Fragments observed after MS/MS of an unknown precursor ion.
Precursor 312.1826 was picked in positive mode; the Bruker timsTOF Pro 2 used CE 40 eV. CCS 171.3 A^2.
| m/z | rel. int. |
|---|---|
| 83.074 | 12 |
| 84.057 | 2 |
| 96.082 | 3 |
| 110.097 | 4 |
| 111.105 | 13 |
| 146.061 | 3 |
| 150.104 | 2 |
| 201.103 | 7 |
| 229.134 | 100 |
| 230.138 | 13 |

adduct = [M+H]+
fragments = 229.134 C14H17N2O+; 201.103 C12H13N2O+; 111.105 C7H13N+; 110.097 C7H12N+; 83.074 C5H9N+
formula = C17H21N5O
rdbe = 10
smiles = Cc1nc(C2CCCCN2CCOc2ccccc2C#N)n[nH]1
name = 2-{2-[2-(5-methyl-1H-1,2,4-triazol-3-yl)piperidin-1-yl]ethoxy}benzonitrile
